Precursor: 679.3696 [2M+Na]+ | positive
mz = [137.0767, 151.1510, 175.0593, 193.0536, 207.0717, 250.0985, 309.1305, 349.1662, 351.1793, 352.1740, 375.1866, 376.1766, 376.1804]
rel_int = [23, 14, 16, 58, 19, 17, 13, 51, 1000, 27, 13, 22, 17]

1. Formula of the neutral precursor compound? C18H24N4O2
2. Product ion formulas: 351.1793 C18H24N4NaO2+
3. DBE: 9
4. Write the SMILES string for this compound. CC(=O)NC(CC(=O)Nc1ccnn1C(C)C)c1ccc(C)cc1
5. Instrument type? Bruker timsTOF Pro 2
6. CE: 60 eV
7. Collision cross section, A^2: 271.2
